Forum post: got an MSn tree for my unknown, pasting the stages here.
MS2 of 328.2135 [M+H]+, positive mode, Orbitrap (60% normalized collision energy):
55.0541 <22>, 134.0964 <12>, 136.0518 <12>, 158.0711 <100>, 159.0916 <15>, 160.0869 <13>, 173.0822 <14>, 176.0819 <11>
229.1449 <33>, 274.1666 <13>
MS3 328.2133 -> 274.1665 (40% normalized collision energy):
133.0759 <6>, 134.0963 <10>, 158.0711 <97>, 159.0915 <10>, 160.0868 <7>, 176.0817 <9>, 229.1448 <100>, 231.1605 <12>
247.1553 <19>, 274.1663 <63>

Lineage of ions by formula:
C18H26N5O+ -(C4H6)-> C14H20N5O+
{"formula": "C18H25N5O", "smiles": "CCN(CC)c1nc(C(=O)NCC2CC2)nc2nc(C)cc(C)c12", "name": "N-(CYCLOPROPYLMETHYL)-4-(DIETHYLAMINO)-5,7-DIMETHYLPYRIDO[2,3-D]PYRIMIDINE-2-CARBOXAMIDE"}
